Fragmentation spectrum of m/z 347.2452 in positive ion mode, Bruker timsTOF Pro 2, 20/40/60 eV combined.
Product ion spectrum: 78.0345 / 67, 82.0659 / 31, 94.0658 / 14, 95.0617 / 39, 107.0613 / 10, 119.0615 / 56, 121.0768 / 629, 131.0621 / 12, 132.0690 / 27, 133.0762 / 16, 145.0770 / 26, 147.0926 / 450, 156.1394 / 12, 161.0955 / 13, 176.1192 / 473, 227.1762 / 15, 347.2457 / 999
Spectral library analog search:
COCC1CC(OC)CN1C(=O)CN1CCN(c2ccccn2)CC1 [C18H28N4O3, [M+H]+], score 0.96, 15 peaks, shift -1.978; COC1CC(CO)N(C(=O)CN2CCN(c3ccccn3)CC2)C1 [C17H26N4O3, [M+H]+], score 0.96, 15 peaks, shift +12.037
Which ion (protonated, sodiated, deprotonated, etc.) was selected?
[M+H]+
Mass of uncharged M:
346.2369
Top-ranked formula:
C19H30N4O2
Functional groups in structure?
amide; tertiary amine; pyridine; piperidine; piperazine
Give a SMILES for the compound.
CCOCC1CCN(C(=O)CN2CCN(c3ccccn3)CC2)CC1
